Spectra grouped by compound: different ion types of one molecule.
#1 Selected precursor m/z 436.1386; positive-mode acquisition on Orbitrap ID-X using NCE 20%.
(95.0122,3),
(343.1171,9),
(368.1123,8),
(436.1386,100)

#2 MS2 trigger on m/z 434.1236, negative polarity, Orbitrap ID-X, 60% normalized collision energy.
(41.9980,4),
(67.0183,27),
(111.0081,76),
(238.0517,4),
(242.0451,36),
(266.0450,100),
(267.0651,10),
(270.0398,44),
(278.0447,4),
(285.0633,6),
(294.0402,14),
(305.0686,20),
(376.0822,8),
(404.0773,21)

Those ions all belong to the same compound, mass 435.1313 from 436.1386 as [M+H]+; 435.1309 from 434.1236 as [M-H]-.
- Best-fit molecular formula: C24H21NO7
- Interpreted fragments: from the [M+H]+ precursor, 368.1123 C20H18NO6+
- In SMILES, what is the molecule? COc1cc(-c2c(NC(=O)c3ccco3)oc3c(C)cccc3c2=O)cc(OC)c1OC
